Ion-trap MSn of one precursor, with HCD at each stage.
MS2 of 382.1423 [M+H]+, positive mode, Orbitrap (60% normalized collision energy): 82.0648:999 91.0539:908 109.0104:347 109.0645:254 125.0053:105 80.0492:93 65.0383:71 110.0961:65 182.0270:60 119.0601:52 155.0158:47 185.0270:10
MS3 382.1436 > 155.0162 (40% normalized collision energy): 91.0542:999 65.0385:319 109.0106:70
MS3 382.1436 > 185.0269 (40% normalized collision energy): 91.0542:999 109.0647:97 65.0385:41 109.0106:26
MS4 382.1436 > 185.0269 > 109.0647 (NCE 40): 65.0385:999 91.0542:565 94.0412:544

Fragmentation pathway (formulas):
C17H24N3O5S+ -(C10H17N3O3)-> C7H7O2S+
C17H24N3O5S+ -(C9H15N3O2)-> C8H9O3S+ -(CO2S)-> C7H9O+
Formula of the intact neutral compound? C17H23N3O5S. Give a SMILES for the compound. COCc1ccccc1S(=O)(=O)N1CCC(C2(C)NC(=O)NC2=O)CC1.
